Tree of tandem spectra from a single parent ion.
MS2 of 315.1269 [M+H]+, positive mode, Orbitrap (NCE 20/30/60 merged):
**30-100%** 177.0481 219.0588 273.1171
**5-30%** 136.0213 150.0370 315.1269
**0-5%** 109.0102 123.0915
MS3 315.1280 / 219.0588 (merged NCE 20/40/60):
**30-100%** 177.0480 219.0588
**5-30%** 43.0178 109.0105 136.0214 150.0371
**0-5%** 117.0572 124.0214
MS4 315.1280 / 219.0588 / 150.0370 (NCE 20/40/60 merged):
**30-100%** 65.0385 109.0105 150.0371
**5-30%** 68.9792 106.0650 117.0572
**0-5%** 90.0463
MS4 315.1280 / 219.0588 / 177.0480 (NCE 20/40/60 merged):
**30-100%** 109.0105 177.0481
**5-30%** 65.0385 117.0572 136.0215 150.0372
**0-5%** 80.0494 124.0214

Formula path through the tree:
C16H19N4OS+, minus C5H8N2 gives C11H11N2OS+, minus C2H2O gives C9H9N2S+
Question: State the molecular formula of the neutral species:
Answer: C16H18N4OS
Question: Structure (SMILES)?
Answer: CC(=O)N(CCn1nc(C)cc1C)c1nc2ccccc2s1
